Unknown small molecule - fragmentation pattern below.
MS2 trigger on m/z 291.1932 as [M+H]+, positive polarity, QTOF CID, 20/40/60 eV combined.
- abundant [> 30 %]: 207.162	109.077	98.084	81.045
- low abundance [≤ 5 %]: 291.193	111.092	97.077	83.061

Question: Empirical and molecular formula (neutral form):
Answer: C14H22N6O
Question: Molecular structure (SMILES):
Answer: CCn1nccc1CN1CCN(C)C(c2nc(C)no2)C1
